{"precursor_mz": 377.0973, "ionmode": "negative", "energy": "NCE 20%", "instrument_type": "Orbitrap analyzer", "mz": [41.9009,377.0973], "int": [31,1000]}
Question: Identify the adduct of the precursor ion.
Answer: [M-H]-
Question: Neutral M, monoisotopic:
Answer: 378.1050
Question: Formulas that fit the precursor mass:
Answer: C18H19FN2O4S (-1.0 ppm), C19H15FN6S (-4.5 ppm), C17H18N2O8 (-4.6 ppm); 80 CHNOPSFCl formulas within 5 ppm
Question: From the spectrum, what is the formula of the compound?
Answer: C18H19FN2O4S
Question: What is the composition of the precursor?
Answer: C18H18FN2O4S-
